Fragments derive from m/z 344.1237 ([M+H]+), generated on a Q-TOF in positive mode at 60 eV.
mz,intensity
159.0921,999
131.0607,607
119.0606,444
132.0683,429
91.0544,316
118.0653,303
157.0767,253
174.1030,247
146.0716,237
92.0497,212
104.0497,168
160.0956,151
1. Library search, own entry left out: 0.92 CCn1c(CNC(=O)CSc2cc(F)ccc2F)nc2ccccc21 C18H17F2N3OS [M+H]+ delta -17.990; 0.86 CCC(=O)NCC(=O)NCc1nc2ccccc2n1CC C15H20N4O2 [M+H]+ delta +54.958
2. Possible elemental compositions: C11H18N7O4P (+1.9 ppm), C18H18FN3OS (+2.8 ppm), C16H20F2NO3P (+4.5 ppm); 71 CHNOPSFCl formulas within 10 ppm
3. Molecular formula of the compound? C18H18FN3OS
4. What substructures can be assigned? amide, thioether, benzene ring, imidazole, aryl fluoride
5. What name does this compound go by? N-[(1-ethyl-1H-1,3-benzodiazol-2-yl)methyl]-2-[(4-fluorophenyl)sulfanyl]acetamide
6. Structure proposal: CCn1c(CNC(=O)CSc2ccc(F)cc2)nc2ccccc21
